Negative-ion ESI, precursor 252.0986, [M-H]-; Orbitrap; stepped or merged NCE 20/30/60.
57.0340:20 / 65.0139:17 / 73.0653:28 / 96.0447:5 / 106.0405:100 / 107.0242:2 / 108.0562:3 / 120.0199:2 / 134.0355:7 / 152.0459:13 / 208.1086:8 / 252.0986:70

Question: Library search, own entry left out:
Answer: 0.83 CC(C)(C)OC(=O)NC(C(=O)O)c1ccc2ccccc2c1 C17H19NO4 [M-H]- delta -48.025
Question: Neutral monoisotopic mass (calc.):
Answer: 253.1063
Question: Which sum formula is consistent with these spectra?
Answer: C11H15N3O4
Question: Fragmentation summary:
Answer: 106.0405 C5H4N3-; 73.0653 C4H9O-; 57.0340 C3H5O-
Question: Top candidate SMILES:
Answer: CC(C)(C)OC(=O)N1Cc2[nH]ncc2C1C(=O)O
Question: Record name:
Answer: (R)-5-(TERT-BUTOXYCARBONYL)-2,4,5,6-TETRAHYDROPYRROLO[3,4-C]PYRAZOLE-4-CARBOXYLIC ACID
